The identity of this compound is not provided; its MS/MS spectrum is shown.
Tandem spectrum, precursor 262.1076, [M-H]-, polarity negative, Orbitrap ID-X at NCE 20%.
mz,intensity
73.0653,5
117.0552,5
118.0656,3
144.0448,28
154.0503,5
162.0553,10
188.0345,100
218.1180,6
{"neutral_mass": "263.1158", "precursor_ion": "C14H16NO4-", "fragments": "218.1180 C13H16NO2-, 188.0345 C10H6NO3-, 162.0553 C9H8NO2-, 144.0448 C9H6NO-, 73.0653 C4H9O-", "neutral_losses": "CO2 (carbon dioxide) to 218.1180; C5H8O2 (C5H8O2 (Boc group as isobutene + CO2)) to 162.0553", "formula": "C14H17NO4", "smiles": "CC(C)(C)OC(=O)N1CCc2cccc(C(=O)O)c21"}
